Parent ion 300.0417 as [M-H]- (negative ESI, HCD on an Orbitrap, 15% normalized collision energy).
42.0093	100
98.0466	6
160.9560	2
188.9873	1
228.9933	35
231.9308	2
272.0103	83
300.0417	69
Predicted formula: C11H13Cl2N5O
Product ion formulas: 272.0103 C9H8Cl2N5O-, 98.0466 C2H4N5-
In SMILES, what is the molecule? CCOc1c(Cl)cc(Cl)cc1CNc1nnnn1C
